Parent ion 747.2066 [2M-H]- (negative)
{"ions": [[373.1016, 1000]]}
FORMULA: C19H16F2N2O4
INSTRUMENT: Bruker timsTOF Pro 2
COLLISION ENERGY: 20 eV
CCS: 257.1
